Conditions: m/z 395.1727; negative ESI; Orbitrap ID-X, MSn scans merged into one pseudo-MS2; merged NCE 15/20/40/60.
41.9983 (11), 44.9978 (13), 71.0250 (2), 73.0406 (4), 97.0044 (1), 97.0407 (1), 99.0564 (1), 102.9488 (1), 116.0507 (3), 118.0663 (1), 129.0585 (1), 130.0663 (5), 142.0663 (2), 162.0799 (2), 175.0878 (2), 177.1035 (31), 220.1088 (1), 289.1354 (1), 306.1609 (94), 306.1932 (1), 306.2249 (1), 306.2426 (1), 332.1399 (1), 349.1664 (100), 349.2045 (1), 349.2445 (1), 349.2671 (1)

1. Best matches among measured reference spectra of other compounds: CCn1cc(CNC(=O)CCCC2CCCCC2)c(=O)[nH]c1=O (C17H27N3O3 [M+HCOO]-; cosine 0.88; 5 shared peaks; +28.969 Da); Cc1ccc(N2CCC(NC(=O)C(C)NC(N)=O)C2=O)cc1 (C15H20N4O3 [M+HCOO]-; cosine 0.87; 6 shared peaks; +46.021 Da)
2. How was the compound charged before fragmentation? [M+HCOO]-
3. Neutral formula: C20H22N4O2
4. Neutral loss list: CH2O2 (formic acid from the adduct) to 349.1664
5. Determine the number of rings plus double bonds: 12
6. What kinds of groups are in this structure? amide, urea, benzene ring, indole
7. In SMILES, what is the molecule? CC(NC(=O)C(Cc1c[nH]c2ccccc12)NC(N)=O)c1ccccc1
